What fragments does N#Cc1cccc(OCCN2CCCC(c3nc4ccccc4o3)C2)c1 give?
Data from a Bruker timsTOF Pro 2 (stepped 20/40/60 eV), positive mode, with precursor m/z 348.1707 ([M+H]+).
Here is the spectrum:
Big peaks [30-100%]: m/z 189.1031 [C11H13N2O+]	348.1716 [C21H22N3O2+]
Mid-size peaks [5-30%]: m/z 118.0660 [C8H8N+]	146.0610 [C9H8NO+]	172.0764 [C11H10NO+]	174.0917 [C11H12NO+]	186.0922 [C12H12NO+]	229.1341 [C14H17N2O+]
Small peaks [0-5%]: m/z 82.0655 [C5H8N+]	83.0733 [C5H9N+]	91.0550 [C7H7+]	102.0347 [C7H4N+]	110.0973 [C7H12N+]	116.0504 [C8H6N+]	120.0456 [C7H6NO+]	132.0454 [C8H6NO+]	133.0526 [C8H7NO+]	148.0760 [C9H10NO+]
